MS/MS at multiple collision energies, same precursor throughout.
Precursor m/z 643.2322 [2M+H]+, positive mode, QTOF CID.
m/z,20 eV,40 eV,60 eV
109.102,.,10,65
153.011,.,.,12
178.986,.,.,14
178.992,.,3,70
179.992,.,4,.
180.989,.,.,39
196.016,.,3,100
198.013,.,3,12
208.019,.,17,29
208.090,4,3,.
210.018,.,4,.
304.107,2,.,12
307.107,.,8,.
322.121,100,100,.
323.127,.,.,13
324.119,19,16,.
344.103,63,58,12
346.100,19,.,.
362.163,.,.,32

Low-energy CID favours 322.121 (C17H21ClNO3+), whereas high-energy CID favours 196.016 (C9H7ClNO2+).
fragments	322.121 C17H21ClNO3+, 196.016 C9H7ClNO2+, 153.011 C8H6ClO+, 109.102 C8H13+
formula	C17H20ClNO3
smiles	O=C(NCC1CCCC(CO)C1)c1cc2cc(Cl)ccc2o1
